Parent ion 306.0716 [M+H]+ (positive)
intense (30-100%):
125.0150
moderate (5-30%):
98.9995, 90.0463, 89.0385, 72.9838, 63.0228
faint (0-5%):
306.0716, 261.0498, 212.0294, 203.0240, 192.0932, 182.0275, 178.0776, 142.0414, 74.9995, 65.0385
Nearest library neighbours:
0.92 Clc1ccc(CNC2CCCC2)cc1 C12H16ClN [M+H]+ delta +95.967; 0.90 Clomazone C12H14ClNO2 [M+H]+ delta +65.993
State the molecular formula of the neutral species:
C16H16ClNOS
Which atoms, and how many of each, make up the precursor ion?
C16H17ClNOS+
What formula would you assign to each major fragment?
125.0150 C7H6Cl+; 90.0463 C7H6+; 89.0385 C7H5+
Structure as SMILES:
Cc1ccc(SCC(=O)NCc2ccc(Cl)cc2)cc1
Which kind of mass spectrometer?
Orbitrap ID-X, MSn scans merged into one pseudo-MS2
Which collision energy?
NCE 15/20/40/60 merged
